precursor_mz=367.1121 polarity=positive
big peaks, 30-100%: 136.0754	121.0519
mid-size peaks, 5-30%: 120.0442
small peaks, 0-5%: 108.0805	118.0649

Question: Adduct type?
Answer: [M+H]+
Question: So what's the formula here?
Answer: C17H19FN2O4S
Question: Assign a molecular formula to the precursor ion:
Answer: C17H20FN2O4S+
Question: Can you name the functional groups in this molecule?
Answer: amide, methoxy, aniline nitrogen, sulfonamide, benzene ring, aryl fluoride
Question: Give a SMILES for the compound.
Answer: CCNC(=O)CN(c1ccccc1OC)S(=O)(=O)c1ccc(F)cc1
Question: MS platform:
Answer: Orbitrap ID-X
Question: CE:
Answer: NCE 60
